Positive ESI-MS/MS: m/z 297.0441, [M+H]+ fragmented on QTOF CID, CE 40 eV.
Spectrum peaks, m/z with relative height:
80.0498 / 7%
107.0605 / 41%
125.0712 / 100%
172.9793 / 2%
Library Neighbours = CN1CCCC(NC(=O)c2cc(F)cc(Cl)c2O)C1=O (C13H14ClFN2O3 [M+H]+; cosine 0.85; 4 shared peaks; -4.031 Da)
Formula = C13H10ClFN2O3
Rdbe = 9
Smiles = Cc1cc(NC(=O)c2cc(F)cc(Cl)c2O)c[nH]c1=O
